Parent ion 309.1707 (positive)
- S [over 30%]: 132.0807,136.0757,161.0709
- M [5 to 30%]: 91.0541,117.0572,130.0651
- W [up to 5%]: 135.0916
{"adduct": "[M+H]+", "neutral_mass": "308.1637", "candidate_formulas": "C18H28S2 (+0.6 ppm), C18H20N4O (-0.9 ppm), C10H24N6O3S (+1.2 ppm), C15H29FOS2 (-3.1 ppm), C15H26F2O2S (+4.1 ppm); 13 CHNOPSFCl formulas within 5 ppm", "formula": "C18H20N4O", "rdbe": "11", "smiles": "O=C(Nc1ccc2c(n1)CCC2)NC(c1ccccn1)C1CC1", "instrument": "Orbitrap ID-X", "collision_energy": "60% (normalized)"}
